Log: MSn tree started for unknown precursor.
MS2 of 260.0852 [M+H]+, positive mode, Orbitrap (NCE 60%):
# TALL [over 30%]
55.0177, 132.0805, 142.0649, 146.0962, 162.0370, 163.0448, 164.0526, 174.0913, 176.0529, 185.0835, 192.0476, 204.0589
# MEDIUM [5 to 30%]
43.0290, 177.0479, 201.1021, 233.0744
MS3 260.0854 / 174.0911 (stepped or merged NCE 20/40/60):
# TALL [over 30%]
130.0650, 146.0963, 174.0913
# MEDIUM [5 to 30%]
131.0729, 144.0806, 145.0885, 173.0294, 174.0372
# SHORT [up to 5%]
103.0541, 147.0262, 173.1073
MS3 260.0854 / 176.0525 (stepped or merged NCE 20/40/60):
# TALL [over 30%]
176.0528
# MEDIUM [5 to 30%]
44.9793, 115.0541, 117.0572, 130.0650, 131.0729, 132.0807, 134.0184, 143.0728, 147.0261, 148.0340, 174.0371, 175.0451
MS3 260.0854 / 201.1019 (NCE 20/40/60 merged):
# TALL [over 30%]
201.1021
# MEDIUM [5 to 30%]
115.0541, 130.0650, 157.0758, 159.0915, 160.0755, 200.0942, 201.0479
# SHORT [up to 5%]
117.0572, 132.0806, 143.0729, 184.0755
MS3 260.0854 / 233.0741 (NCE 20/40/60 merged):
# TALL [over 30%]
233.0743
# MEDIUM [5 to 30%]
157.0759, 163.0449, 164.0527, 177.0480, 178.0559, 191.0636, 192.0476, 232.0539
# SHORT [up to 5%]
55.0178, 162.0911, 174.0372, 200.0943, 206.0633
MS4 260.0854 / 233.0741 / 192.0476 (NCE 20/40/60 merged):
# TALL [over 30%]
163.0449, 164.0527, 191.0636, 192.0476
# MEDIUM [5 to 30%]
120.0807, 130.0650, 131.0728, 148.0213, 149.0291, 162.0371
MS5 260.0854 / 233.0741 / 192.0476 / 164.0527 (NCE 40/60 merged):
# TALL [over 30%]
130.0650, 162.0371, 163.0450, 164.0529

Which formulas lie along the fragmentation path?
C13H14N3OS+, minus CHNS gives C12H13N2O+
C13H14N3OS+, minus CHN gives C12H13N2OS+, minus C2H3N gives C10H10NOS+, minus CO gives C9H10NS+
Question: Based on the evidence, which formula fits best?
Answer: C13H13N3OS
Question: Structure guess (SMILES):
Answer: c1c(-c2csc(N)n2)ccc2c1CCC(=O)N2C
